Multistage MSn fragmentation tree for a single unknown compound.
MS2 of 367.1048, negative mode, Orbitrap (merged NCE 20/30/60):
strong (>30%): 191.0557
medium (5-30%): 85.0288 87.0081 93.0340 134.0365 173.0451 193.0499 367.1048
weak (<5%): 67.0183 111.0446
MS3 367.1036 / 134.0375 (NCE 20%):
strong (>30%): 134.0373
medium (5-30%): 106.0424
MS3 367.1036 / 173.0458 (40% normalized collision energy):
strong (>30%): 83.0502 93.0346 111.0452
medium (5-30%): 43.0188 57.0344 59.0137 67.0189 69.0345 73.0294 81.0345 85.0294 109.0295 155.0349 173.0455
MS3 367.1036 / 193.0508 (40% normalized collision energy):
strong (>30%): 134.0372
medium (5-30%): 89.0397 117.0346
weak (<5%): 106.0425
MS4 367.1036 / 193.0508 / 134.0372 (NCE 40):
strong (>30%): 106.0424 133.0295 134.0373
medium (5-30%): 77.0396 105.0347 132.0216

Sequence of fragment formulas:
C17H19O9-, minus C9H13O7 gives C8H6O2-
C17H19O9-, minus C10H10O4 gives C7H9O5-
C17H19O9-, minus C7H10O5 gives C10H9O4-, minus C2H3O2 gives C8H6O2-
- Fragmented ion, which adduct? [M-H]-
- Assigned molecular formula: C17H20O9
- Chemical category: Organic oxygen compounds > Organooxygen compounds > Alcohols and polyols
- NP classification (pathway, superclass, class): Shikimates and Phenylpropanoids; Phenylpropanoids (C6-C3); Cinnamic acids and derivatives
- Annotated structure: COc1cc(C=CC(=O)OC2CC(O)(C(=O)O)CC(O)C2O)ccc1O
- What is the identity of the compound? 3-Feruloylquinic acid
